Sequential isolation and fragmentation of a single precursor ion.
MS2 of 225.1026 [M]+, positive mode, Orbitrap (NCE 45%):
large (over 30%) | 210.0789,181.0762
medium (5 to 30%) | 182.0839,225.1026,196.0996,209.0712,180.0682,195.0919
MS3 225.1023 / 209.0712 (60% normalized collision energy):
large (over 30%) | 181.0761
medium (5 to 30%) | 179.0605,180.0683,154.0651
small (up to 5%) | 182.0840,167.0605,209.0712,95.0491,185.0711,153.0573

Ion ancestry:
C14H13N2O+, minus CH4 gives C13H9N2O+
FORMULA: C14H13N2O+
SMILES: COc1cccc2c1nc1ccccc1[n+]2C
NAME: 1-methoxy-5-methylphenazin-5-ium
